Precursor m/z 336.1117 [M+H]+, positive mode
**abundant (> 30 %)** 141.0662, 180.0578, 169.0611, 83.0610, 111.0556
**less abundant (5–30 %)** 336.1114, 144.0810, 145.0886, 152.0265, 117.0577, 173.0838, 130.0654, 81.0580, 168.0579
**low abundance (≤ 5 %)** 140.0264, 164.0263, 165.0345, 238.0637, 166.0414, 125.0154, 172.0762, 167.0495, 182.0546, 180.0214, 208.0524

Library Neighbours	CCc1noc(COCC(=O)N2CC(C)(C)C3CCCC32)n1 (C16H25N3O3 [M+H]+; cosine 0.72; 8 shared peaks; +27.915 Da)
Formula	C16H18ClN3O3
Fragments	180.0578 C10H11ClN+, 169.0611 C7H9N2O3+, 141.0662 C6H9N2O2+, 111.0556 C5H7N2O+, 83.0610 C4H7N2+
Smiles	CCc1noc(COCC(=O)N2CCCc3cccc(Cl)c32)n1
Instrument	Bruker timsTOF Pro 2
Collision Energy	stepped 20/40/60 eV
Ccs	176.2
